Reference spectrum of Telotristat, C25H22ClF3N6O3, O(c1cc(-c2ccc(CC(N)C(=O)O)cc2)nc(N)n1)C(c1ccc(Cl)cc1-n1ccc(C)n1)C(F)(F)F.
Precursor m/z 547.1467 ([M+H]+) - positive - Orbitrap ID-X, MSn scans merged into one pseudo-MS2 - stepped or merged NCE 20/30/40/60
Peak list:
n,MZ,RA,annotation
1,115.0541,2,
2,128.0493,6,C9H6N+
3,137.0026,6,
4,151.0182,5,
5,163.0182,20,
6,164.0135,6,
7,168.0681,7,
8,169.0760,6,C11H9N2+
9,177.0340,11,
10,182.0167,4,
11,197.0446,6,
12,203.0370,13,C11H8ClN2+
13,204.0448,60,
14,212.0074,2,
15,238.0711,5,
16,273.0398,100,C12H9ClF3N2+
